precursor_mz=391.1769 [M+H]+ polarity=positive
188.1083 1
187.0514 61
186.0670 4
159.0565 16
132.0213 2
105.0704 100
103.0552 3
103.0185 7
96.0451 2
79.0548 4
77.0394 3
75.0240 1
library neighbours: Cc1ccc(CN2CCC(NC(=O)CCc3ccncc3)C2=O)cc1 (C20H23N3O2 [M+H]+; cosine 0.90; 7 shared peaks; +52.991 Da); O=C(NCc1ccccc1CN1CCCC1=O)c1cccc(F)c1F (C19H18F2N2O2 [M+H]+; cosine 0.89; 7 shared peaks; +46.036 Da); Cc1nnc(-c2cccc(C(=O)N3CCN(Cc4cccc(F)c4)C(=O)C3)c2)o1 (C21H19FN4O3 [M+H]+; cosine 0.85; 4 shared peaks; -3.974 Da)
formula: C22H22N4O3
fragments: 187.0514 C10H7N2O2+; 186.0670 C10H8N3O+; 159.0565 C9H7N2O+; 105.0704 C8H9+; 103.0185 C7H3O+; 79.0548 C6H7+; 77.0394 C6H5+
smiles: Cc1ccc(CN2CCC(NC(=O)c3ccc(-c4nc(C)no4)cc3)C2=O)cc1
instrument: Bruker timsTOF Pro 2
collision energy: 40 eV
ccs: 205.7
